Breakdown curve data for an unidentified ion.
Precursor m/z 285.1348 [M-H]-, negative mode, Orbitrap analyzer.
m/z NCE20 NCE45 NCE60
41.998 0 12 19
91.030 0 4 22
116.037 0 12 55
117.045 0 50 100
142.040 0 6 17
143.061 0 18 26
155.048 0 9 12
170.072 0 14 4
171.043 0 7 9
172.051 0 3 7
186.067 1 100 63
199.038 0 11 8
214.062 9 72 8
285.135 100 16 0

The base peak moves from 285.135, C15H17N4O2-, at the lowest energy to 117.045, C7H5N2-, at the highest.
Q: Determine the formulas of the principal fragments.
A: 214.062 C11H8N3O2-; 199.038 C10H5N3O2-; 186.067 C10H8N3O-; 170.072 C10H8N3-; 155.048 C9H5N3-; 142.040 C8H4N3-; 117.045 C7H5N2-; 116.037 C7H4N2-
Q: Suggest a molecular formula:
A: C15H18N4O2
Q: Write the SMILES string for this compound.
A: c12cc(C(=O)NC(C)C(=O)N3CCCC3)ccc1cn[nH]2
